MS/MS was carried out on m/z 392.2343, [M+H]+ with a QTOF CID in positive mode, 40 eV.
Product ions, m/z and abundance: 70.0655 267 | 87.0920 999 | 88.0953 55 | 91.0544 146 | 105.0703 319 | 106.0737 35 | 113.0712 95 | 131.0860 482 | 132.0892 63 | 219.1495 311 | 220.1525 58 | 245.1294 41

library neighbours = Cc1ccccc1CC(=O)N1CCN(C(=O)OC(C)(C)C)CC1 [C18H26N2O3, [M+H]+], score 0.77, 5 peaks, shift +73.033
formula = C24H29N3O2
fragments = 219.1495 C13H19N2O+; 131.0860 C10H11+; 105.0703 C8H9+; 87.0920 C4H11N2+; 70.0655 C4H8N+
smiles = c1cccc(CCC(=O)N2CCC(NC(=O)NC3CCC3c3ccccc3)C2)c1
